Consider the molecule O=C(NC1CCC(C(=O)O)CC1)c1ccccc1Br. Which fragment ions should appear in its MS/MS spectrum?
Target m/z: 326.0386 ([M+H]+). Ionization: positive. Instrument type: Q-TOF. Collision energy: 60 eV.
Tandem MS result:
strong (>30%): 154.950 182.944
medium (5-30%): 77.040
weak (<5%): 75.023 81.071
